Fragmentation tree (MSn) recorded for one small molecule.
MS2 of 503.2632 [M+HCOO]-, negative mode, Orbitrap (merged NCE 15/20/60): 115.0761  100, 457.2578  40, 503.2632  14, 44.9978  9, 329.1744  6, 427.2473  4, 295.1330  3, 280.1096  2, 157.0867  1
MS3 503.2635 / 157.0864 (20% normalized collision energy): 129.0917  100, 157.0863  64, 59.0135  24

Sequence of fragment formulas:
C28H39O8-, minus C20H26O5 gives C8H13O3-
What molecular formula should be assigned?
C27H38O6
Which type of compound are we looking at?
Steroids and steroid derivatives / Pregnane steroids
Structure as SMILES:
CC(C)(C)CC(=O)OCC(=O)C1(O)CCC2C3CCC4=CC(=O)C=CC4(C)C3C(O)CC21C
What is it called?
prednisolone tebutate
